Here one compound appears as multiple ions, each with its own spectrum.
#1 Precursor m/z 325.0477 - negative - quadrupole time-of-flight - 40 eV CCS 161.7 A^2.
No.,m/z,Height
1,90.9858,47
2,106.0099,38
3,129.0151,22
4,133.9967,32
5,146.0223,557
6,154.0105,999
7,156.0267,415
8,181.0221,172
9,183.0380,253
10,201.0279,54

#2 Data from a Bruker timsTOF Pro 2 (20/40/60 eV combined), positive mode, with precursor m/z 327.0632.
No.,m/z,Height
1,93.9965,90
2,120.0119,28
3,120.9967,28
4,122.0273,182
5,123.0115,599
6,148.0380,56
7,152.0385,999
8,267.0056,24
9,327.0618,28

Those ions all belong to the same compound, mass 326.0550 from 325.0477 as [M-H]-, 326.0559 from 327.0632 as [M+H]+.
- Which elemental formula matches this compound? C11H13F3N2O4S
- Exercise: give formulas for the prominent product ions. from the [M-H]- precursor, 183.0380 C8H5F2N2O-, 181.0221 C8H3F2N2O-, 156.0267 C7H4F2NO-, 154.0105 C7H2F2NO-, 146.0223 C6H3F3N-
- Top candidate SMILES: COCCS(=O)(=O)NCC(=O)Nc1ccc(F)c(F)c1F
